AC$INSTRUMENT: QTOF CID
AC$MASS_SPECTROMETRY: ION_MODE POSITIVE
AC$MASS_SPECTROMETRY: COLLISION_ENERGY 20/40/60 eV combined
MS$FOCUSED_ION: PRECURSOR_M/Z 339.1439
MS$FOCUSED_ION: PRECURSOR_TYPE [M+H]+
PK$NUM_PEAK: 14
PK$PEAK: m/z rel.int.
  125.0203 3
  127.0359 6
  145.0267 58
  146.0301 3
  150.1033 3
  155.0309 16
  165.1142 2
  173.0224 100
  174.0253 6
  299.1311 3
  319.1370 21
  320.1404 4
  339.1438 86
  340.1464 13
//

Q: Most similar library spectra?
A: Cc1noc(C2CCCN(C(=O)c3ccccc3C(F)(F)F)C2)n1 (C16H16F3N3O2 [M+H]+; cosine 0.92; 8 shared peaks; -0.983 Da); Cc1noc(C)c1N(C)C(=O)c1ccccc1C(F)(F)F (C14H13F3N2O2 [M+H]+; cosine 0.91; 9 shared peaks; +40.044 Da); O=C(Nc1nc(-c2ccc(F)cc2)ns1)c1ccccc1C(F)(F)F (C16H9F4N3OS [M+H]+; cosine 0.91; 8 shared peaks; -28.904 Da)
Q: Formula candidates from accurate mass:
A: C13H27ClN4S2 (+0.2 ppm), C13H19ClN8O (-1.2 ppm), C16H17F3N4O (+3.5 ppm), C13H18N6O5 (+8.2 ppm), C16H23N2O4P (-8.6 ppm); 56 CHNOPSFCl formulas within 10 ppm
Q: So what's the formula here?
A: C16H17F3N4O
Q: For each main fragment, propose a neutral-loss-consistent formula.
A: 319.1370 C16H17F2N4O+; 299.1311 C16H16FN4O+; 173.0224 C8H4F3O+; 155.0309 C8H5F2O+; 145.0267 C7H4F3+; 127.0359 C7H5F2+
Q: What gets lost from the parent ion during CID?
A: FH (hydrogen fluoride) to 319.1370
Q: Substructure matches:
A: amide; benzene ring; piperidine; aryl fluoride
Q: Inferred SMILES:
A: Cc1nc(C2CCCN(C(=O)c3ccc(F)c(C(F)F)c3)C2)n[nH]1
